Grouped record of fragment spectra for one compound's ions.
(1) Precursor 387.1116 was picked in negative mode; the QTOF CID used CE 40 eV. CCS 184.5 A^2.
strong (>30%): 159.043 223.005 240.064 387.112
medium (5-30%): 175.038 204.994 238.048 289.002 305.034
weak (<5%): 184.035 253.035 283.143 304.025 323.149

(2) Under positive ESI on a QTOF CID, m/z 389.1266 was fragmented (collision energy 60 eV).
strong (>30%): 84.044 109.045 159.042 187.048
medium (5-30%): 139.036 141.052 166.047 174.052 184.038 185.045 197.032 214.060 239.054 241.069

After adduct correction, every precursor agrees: 388.1189 from 387.1116 as [M-H]-; 388.1193 from 389.1266 as [M+H]+.
Top-ranked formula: C16H19F3N4O2S
Fragment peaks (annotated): from the [M-H]- precursor, 305.034 C10H8F3N4O2S-; 289.002 C9H4F3N4O2S-; 223.005 C8H6F3O2S-; 204.994 C8H4F3OS-; 159.043 C8H6F3-
2D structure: Cc1cc(C(F)(F)F)ccc1S(=O)(=O)Nc1ncn(C2CCCCC2)n1
